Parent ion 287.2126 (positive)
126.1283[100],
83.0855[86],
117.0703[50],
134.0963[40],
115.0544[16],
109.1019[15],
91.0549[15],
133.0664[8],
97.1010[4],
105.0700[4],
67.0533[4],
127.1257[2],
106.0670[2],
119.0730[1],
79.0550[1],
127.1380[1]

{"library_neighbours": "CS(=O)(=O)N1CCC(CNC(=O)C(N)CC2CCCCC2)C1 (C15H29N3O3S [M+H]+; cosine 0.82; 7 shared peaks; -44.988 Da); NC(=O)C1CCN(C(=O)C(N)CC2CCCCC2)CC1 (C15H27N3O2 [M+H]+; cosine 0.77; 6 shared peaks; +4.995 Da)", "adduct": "[M+H]+", "candidate_formulas": "C15H27FN2O2 (-1.2 ppm), C18H26N2O (+2.8 ppm), C11H23FN8 (+8.2 ppm), C15H30N2OS (-8.9 ppm); 8 CHNOPSFCl formulas within 10 ppm", "formula": "C18H26N2O", "fragments": "126.1283 C8H16N+; 117.0703 C9H9+; 83.0855 C6H11+", "diagnostic_ions": "91.0549 = benzyl/tropylium", "smiles": "NC(CC1CCCCC1)C(=O)NC1CC1c1ccccc1", "instrument": "Bruker timsTOF Pro 2", "collision_energy": "40 eV", "ccs": "185.4"}
